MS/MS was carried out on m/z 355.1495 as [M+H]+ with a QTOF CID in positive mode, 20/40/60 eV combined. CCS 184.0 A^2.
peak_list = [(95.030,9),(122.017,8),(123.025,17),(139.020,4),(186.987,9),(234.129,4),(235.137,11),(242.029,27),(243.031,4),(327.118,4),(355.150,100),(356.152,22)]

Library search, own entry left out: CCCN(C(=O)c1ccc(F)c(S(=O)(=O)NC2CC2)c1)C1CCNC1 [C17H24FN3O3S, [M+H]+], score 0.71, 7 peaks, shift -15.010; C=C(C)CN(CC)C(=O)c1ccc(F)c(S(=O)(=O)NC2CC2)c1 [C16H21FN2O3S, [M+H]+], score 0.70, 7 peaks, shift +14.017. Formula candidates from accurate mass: C11H19N10O2P (-2.2 ppm), C17H23FN2O3S (+2.5 ppm), C20H19F5 (+4.3 ppm), C11H23ClF4N4O2 (-6.6 ppm), C17H26ClF3S (+7.5 ppm); 75 CHNOPSFCl formulas within 10 ppm. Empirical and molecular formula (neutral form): C17H23FN2O3S. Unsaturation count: 7. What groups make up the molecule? amide, sulfonamide, benzene ring, aryl fluoride, long alkyl chain. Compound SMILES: O=C(c1ccc(F)c(S(=O)(=O)N2CCC2)c1)N1CCCCCCC1.
